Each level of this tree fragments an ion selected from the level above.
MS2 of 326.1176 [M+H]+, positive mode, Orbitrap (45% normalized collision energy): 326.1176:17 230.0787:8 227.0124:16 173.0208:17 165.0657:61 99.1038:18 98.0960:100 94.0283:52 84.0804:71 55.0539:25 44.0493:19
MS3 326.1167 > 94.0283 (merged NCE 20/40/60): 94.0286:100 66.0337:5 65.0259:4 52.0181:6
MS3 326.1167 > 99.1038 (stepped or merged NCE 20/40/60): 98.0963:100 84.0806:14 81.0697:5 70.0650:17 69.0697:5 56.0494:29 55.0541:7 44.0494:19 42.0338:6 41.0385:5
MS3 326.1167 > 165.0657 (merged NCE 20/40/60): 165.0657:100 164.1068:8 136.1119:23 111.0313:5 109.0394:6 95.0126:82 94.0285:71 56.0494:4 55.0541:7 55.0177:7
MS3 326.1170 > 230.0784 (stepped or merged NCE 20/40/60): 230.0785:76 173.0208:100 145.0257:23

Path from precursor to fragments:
C14H20N3O4S+ -(C8H7N2O4S)-> C6H13N+
C14H20N3O4S+ -(C6H11NO2S)-> C8H9N2O2+
1. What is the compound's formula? C14H19N3O4S
2. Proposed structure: CCc1nnc(-c2ccc(S(=O)(=O)N3CCCC(C)C3)o2)o1
3. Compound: 1-{[5-(5-ETHYL-1,3,4-OXADIAZOL-2-YL)FURAN-2-YL]SULFONYL}-3-METHYLPIPERIDINE
